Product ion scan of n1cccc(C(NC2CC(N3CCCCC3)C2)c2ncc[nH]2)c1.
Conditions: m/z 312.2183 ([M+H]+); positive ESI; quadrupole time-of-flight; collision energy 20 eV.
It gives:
5-30%: 227.130 [C13H15N4+]	244.182 [C15H22N3+]	312.219 [C18H26N5+] | 30-100%: 138.128 [C9H16N+]	155.155 [C9H19N2+]	158.072 [C9H8N3+]
